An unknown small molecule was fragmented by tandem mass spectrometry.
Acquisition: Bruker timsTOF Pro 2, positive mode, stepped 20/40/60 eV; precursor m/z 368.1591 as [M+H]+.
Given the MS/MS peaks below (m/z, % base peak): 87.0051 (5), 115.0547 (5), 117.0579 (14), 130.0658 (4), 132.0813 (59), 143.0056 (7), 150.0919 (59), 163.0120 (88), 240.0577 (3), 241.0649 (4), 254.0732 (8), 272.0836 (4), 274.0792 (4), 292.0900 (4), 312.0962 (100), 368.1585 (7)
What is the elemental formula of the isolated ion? C18H21F3N3O2+
Formula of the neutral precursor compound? C18H20F3N3O2
Total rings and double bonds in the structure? 9
Which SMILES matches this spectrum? CC(C)(C)n1ncc(C(=O)N2CC(CO)c3ccccc32)c1C(F)(F)F
